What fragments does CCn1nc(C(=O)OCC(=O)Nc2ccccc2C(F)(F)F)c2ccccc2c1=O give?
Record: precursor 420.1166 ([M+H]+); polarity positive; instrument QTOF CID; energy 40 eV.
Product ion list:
strong (>30%): 130.030 201.067 173.072 173.035
medium (5-30%): 145.041 219.076 191.046
weak (<5%): 175.088
